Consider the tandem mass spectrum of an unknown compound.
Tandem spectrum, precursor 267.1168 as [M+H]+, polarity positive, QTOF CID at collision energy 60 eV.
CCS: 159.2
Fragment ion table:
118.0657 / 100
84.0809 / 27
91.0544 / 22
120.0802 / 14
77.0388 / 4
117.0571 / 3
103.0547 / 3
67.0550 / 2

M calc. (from [M+H]+): 267.1168 - 1.0073 = 266.1095 Da
Mass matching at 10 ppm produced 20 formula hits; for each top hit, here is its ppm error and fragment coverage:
C11H12F2N6 +1.4 ppm, 100%
C13H18N2O2S +2.3 ppm, 100%
C8H13F3N6O -2.9 ppm, 41%
Both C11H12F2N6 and C13H18N2O2S rationalize the MS/MS pattern to the same extent, and the correct formula is C13H18N2O2S (+2.3 ppm, RDBE 6).
Sub-formulas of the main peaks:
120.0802 C8H10N+, loss of C5H9NO2S
118.0657 C8H8N+, loss of C5H11NO2S
117.0571 C8H7N+, loss of C5H12NO2S
103.0547 C8H7+, loss of C5H12N2O2S
91.0544 C7H7+, loss of C6H12N2O2S; benzyl/tropylium
84.0809 C5H10N+, loss of C8H9NO2S; tetrahydropyridinium (piperidine type)
77.0388 C6H5+, loss of C7H14N2O2S; phenyl
Product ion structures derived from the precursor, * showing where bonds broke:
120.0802 *N1CCc2ccccc21
118.0657 *N1CCc2ccccc21
117.0571 *N1CCc2ccccc21
103.0547 *CCc1ccccc1*
Verdict: 1-(piperidine-3-sulfonyl)-2,3-dihydro-1H-indole, formula C13H18N2O2S, SMILES N1CCCC(S(=O)(=O)N2CCc3ccccc32)C1.
